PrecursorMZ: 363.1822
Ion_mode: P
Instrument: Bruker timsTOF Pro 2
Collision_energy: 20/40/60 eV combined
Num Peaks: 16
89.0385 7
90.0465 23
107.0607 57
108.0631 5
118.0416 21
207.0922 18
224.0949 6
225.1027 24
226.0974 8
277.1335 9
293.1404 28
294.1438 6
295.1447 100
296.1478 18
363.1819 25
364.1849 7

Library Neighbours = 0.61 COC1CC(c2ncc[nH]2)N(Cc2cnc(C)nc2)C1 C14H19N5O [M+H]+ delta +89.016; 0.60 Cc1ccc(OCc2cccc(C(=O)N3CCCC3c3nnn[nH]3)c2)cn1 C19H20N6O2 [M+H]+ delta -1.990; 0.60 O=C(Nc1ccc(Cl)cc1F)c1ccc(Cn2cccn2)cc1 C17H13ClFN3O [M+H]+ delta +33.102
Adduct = [M+H]+
Neutral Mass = 362.1743
Formula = C21H22N4O2
Fragments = 295.1447 C18H19N2O2+, 293.1404 C17H17N4O+, 277.1335 C18H17N2O+, 225.1027 C14H13N2O+, 207.0922 C14H11N2+, 107.0607 C6H7N2+, 90.0465 C7H6+, 89.0385 C7H5+
Smiles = C(C)(C)C(=O)Nc1ccc(NC(=O)c2ccc(Cn3cccn3)cc2)cc1
